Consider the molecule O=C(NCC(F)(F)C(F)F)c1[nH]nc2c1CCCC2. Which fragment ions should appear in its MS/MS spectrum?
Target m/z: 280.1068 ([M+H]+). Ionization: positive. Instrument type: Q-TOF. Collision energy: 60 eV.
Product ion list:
77.0395:14 79.0192:3 80.0504:5 81.0583:2 91.0549:6 93.0585:2 94.0660:11 104.0502:3 106.0536:2 121.0403:18 121.0767:2 149.0715:100
